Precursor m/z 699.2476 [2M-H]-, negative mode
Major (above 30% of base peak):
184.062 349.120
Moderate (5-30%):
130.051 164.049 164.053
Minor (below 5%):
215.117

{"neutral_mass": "350.1278", "formula": "C17H19FN2O5", "rdbe": "9", "smiles": "OC(=O)C1CN(C(=O)CCN2C(=O)CCc3cc(F)ccc32)CCO1", "instrument": "Bruker timsTOF Pro 2", "collision_energy": "40 eV", "ccs": "243.1"}
